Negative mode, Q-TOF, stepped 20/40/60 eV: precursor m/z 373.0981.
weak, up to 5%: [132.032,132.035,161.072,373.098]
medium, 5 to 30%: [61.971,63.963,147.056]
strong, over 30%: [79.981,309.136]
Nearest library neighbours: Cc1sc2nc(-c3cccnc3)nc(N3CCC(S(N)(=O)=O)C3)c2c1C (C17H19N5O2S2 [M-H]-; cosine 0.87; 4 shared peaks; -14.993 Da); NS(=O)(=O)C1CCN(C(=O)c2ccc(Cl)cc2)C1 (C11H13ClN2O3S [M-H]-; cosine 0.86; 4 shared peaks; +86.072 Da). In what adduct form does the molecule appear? [M-H]-. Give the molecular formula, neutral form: C17H18N4O4S. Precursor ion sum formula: C17H17N4O4S-. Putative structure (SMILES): Cn1c(=O)n(CC(=O)Nc2ccc(CS(N)(=O)=O)cc2)c2ccccc21.
